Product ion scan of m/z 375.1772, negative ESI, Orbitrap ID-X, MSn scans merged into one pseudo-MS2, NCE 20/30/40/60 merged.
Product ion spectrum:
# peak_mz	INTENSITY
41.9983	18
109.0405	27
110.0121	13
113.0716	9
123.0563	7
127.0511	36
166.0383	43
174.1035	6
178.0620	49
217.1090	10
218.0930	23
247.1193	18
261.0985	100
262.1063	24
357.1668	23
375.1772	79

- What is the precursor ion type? [M-H]-
- Mass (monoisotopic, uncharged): 376.1859
- Formula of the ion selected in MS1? C17H23N6O4-
- Note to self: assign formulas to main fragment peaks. 357.1668 C17H21N6O3-, 261.0985 C12H13N4O3-, 247.1193 C12H15N4O2-, 218.0930 C11H12N3O2-, 178.0620 C8H8N3O2-, 166.0383 C7H6N2O3-, 127.0511 C5H7N2O2-, 109.0405 C5H5N2O-
- m/z 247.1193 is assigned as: C12H15N4O2-
- What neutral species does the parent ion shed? H2O (water) to 357.1668
- Any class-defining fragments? 41.9983 = cyanate
- Anyone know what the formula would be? C17H24N6O4
- Equivalents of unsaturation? 9
- Key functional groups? amide, lactam, pyrrolidine, imidazole
- Inferred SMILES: Cn1cncc1CC(NC(=O)C1CCC(=O)N1)C(=O)N1CCCC1C(N)=O
